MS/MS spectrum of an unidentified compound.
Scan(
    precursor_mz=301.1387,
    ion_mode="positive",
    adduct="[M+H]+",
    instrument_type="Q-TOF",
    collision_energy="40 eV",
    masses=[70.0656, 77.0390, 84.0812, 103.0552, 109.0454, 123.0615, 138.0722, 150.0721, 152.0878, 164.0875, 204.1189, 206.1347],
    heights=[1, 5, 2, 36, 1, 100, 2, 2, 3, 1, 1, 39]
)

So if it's [M+H]+, the molecule itself is 301.1387 - 1.0073 = 300.1314 Da.
formula_candidates=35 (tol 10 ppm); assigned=C14H21FN2O2S; error=+2.2 ppm; rdbe=5
Annotated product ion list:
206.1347 C13H17FN+, loss of CH5NO2S
123.0615 C8H8F+, loss of C6H14N2O2S
77.0390 C6H5+, loss of C8H17FN2O2S; phenyl
The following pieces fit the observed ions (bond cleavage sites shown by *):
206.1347 *C1CCN(CCc2ccccc2F)CC1
123.0615 *CCc1ccccc1F
77.0390 *c1ccccc1*
The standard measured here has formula C14H21FN2O2S and structure CS(=O)(=O)NC1CCN(CCc2ccccc2F)CC1.
